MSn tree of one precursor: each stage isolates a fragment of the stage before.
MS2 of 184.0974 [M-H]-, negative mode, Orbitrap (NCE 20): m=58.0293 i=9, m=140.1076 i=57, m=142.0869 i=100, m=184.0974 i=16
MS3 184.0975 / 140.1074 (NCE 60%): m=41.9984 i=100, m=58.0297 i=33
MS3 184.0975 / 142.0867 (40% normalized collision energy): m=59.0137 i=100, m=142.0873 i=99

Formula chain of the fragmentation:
C9H14NO3-, minus CO2 gives C8H14NO-
C9H14NO3-, minus C2H2O gives C7H12NO2-
Formula: C9H15NO3
Smiles: CC(=O)N1CCCCC1CC(=O)O
Name: 1-Acetyl-2-piperidineacetic Acid
